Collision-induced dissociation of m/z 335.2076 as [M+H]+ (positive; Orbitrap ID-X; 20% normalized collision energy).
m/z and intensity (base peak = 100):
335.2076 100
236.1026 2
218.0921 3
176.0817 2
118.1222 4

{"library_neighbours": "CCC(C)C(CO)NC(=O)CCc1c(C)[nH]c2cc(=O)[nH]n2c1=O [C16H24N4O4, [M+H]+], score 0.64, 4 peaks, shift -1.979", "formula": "C17H26N4O3", "fragments": "218.0921 C11H12N3O2+, 118.1222 C6H16NO+", "rdbe": "7", "smiles": "CCC(C)C(CO)NC(=O)CCc1c(C)nc2cc(=O)[nH]n2c1C"}
